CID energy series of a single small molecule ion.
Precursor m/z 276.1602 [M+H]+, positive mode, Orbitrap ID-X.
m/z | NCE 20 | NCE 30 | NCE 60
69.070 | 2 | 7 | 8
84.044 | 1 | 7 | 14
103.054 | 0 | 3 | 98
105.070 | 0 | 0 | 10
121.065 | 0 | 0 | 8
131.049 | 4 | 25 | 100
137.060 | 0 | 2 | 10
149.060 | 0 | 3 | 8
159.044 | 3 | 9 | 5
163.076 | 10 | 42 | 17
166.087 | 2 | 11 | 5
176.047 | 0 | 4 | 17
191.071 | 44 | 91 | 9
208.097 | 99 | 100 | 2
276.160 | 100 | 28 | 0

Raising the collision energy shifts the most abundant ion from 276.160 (C16H22NO3+) to 131.049 (C9H7O+).
fragments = 208.097 C11H14NO3+; 191.071 C11H11O3+; 176.047 C10H8O3+; 166.087 C9H12NO2+; 163.076 C10H11O2+; 137.060 C8H9O2+; 131.049 C9H7O+; 103.054 C8H7+
formula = C16H21NO3
class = Phenylpyrrolidines
smiles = C1(c2ccc(OC)c(OC3CCCC3)c2)CNC(=O)C1
name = Rolipram
